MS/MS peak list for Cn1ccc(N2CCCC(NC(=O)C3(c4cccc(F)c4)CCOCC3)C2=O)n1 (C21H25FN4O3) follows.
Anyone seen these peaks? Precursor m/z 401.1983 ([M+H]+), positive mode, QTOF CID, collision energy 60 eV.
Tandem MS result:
Peak m/z: 98.0723 103.0552 108.0567 109.0459 110.0726 121.0457 123.0614 129.0708 133.0458 134.0535 135.0616 146.0536 149.0769 150.1033 161.0768 177.1140
Rel. Int.: 9 9 13 94 6 17 18 8 7 10 23 26 62 100 15 20
annotation: [C4H8N3+] - - [C7H6F+] - [C8H6F+] [C8H8F+] - [C9H6F+] - [C9H8F+] - [C10H10F+] - [C11H10F+] [C9H13N4+]
Collision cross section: 192.9
